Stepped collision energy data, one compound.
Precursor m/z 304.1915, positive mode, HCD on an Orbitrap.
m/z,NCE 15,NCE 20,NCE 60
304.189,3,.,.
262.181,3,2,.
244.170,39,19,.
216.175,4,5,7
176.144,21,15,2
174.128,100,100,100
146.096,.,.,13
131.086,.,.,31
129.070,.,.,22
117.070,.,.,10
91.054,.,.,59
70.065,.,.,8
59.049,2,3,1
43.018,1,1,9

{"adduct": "[M+H]+", "formula": "C18H25NO3", "smiles": "CC(=O)OC(C)(C)C(=O)N1CCCCC(c2ccccc2)C1"}
